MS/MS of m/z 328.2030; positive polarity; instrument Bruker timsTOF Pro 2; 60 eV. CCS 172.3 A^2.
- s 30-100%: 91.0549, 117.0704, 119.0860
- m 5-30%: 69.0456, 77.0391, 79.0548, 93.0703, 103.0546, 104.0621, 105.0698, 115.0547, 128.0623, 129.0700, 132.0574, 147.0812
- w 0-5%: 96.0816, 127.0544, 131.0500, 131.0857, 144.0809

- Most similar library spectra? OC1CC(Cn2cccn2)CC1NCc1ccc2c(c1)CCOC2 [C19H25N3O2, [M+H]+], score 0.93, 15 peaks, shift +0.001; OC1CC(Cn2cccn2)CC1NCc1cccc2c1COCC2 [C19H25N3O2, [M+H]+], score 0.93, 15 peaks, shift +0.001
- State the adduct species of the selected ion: [M+H]+
- Give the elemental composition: C19H25N3O2
- Which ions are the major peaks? 119.0860 C9H11+; 117.0704 C9H9+; 91.0549 C7H7+
- Which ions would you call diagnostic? 91.0549 = benzyl/tropylium, 77.0391 = phenyl
- Proposed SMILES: OC1CC(Cn2ccnc2)CC1NCc1cccc2c1COCC2
